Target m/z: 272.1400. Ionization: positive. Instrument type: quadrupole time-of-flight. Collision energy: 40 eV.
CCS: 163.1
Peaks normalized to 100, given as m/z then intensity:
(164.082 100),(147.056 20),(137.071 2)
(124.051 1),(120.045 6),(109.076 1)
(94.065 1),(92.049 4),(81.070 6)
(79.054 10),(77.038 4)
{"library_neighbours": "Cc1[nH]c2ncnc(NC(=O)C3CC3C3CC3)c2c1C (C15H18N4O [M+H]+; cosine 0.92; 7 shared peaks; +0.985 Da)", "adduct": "[M+H]+", "formula": "C15H17N3O2", "precursor_ion": "C15H18N3O2+", "fragments": "164.082 C8H10N3O+, 147.056 C8H7N2O+, 79.054 C6H7+", "rdbe": "9", "groups": "amide; furan; pyrimidine; alkyne", "smiles": "C#CCCCCC(=O)Nc1ncnc2oc(C)c(C)c12"}
